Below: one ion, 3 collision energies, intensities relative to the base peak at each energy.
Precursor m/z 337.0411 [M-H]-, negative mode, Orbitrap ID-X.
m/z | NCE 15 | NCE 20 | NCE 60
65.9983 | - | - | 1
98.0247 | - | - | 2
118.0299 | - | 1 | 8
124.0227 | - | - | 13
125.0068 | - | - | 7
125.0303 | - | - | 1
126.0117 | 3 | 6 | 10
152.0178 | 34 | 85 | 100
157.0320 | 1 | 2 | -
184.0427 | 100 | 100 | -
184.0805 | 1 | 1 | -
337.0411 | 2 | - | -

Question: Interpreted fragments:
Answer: 152.0178 C7H6NOS-, 126.0117 C6H5ClN-, 124.0227 C6H6NS-
Question: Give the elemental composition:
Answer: C15H15ClN2O3S
Question: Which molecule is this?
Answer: methyl 2-{[(3-chloroanilino)carbonyl]amino}-4,5-dimethyl-3-thiophenecarboxylate
Question: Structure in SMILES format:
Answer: COC(=O)c1c(NC(=O)Nc2cccc(Cl)c2)sc(C)c1C
